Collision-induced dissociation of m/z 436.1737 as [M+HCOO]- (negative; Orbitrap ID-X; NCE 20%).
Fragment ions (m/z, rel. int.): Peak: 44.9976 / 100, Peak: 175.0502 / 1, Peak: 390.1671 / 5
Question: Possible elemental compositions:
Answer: C20H21N7O2 (-0.4 ppm), C17H25ClF3N5 (+1.1 ppm), C13H26F4N5O2P (-1.3 ppm); 50 CHNOPSFCl formulas within 5 ppm
Question: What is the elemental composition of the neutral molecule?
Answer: C20H21N7O2
Question: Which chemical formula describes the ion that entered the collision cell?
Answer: C21H22N7O4-
Question: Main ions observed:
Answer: 390.1671 C20H20N7O2-
Question: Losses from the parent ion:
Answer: CH2O2 (formic acid from the adduct) to 390.1671
Question: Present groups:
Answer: imide, urea, benzene ring, piperidine, imidazole, pyrimidine
Question: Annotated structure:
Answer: Cn1cnc2ncnc(N3CCC(N4CC(=O)N(c5ccccc5)C4=O)CC3)c21
